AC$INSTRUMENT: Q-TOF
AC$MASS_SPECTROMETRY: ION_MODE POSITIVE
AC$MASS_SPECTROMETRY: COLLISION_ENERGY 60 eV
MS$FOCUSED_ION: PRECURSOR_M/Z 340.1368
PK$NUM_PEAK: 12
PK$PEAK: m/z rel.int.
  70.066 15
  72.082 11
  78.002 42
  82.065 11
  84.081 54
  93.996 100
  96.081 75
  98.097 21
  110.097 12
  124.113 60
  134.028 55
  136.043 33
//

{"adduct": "[M+H]+", "formula": "C12H25N3O4S2", "smiles": "CNS(=O)(=O)CCCN1CCCC(N2CCCS2(=O)=O)C1"}
